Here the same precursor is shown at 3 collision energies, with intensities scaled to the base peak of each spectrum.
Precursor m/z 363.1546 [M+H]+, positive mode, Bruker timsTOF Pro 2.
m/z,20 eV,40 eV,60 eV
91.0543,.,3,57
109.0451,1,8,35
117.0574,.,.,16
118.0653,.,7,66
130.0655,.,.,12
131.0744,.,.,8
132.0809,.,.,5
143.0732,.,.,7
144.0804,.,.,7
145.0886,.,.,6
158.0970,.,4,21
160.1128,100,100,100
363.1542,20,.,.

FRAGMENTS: 158.0970 C11H12N+; 130.0655 C9H8N+; 118.0653 C8H8N+; 117.0574 C8H7N+; 109.0451 C7H6F+; 91.0543 C7H7+
FORMULA: C19H23FN2O2S
SMILES: CN(Cc1ccccc1N1CCCC1)S(=O)(=O)Cc1ccc(F)cc1
